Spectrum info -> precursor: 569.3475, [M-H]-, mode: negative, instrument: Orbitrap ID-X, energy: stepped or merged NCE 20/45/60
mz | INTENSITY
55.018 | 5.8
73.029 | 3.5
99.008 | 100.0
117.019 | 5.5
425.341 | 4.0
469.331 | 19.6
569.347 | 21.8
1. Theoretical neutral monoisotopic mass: 570.3557
2. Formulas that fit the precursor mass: C35H51FO3S (+0.8 ppm), C28H59O5PS2 (+1.1 ppm), C34H50O7 (-1.5 ppm); 93 CHNOPSFCl formulas within 5 ppm
3. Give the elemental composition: C34H50O7
4. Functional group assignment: carboxylic acid; ester; ketone
5. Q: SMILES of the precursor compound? CC1(C(=O)O)CCC2(C)CCC3(C)C(=CC(=O)C4C5(C)CCC(OC(=O)CCC(=O)O)C(C)(C)C5CCC43C)C2C1
6. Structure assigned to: carbenoxolone
